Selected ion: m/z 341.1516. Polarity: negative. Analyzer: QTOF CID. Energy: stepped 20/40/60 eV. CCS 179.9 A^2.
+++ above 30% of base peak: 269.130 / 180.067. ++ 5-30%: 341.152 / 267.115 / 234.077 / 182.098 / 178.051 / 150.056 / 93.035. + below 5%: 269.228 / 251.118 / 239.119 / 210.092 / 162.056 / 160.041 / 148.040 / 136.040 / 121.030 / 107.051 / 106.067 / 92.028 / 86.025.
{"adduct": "[M-H]-", "formula": "C19H22N2O4", "smiles": "c1ccc(C(=O)NCCO)cc1OC(C)C(=O)Nc1cccc(C)c1"}
